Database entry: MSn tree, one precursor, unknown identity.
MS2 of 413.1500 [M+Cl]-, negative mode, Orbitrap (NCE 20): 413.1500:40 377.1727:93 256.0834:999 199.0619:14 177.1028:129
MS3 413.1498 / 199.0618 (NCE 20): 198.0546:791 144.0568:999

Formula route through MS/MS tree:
C20H22ClN6O2-, minus C10H15ClN2O gives C10H7N4O-
Which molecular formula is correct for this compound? C20H22N6O2. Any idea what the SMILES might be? Cc1cccc(C)c1NC(=O)CNC(=O)NCc1ccnc(-n2ccnc2)c1.
